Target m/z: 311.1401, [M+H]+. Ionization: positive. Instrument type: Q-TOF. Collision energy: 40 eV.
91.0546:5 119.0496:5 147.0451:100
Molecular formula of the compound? C18H18N2O3. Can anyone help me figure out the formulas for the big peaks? 147.0451 C9H7O2+, 119.0496 C8H7O+, 91.0546 C7H7+. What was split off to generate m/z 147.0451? C9H12N2O. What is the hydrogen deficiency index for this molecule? 11. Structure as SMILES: NC(=O)CCN(C(=O)c1ccc2c(c1)CCO2)c1ccccc1.
